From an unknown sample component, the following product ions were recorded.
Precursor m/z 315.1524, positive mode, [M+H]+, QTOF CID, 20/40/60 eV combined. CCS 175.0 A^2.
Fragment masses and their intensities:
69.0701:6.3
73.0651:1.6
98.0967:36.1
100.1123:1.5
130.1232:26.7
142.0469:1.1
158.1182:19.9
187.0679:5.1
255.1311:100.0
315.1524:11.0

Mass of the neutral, [M+H]+ basis: 315.1524 - 1.0073 = 314.1451 Da
Elemental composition C15H20F2N2O3 (+2.9 ppm, RDBE 6), picked from 40 formulas within 10 ppm.
The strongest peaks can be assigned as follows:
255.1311 C13H17F2N2O+, loss of C2H4O2
158.1182 C8H16NO2+, loss of C7H5F2NO
130.1232 C7H16NO+, loss of C8H5F2NO2
98.0967 C6H12N+, loss of C9H9F2NO3
69.0701 C5H9+, loss of C10H12F2N2O3
Hence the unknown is c1(F)ccc(F)c(NC(=O)CNC(C(=O)OC)C(C)(C)C)c1, corresponding to C15H20F2N2O3.
